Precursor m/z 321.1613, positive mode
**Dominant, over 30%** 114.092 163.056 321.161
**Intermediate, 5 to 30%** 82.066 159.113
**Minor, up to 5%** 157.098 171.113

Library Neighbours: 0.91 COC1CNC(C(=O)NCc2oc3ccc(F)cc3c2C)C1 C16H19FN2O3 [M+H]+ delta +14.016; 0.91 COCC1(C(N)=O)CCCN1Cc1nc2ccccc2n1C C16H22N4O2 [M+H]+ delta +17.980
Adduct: [M+H]+
Candidate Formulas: C17H21FN2O3 (+1.3 ppm), C14H26Cl2N4 (+1.8 ppm), C15H23F3N2S (+1.9 ppm), C17H24N2O2S (-5.7 ppm); 33 CHNOPSFCl formulas within 10 ppm
Formula: C17H21FN2O3
Smiles: COC1CC(C(=O)NCc2oc3ccc(F)cc3c2C)N(C)C1
Instrument: Bruker timsTOF Pro 2
Collision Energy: 20 eV
Ccs: 178.0
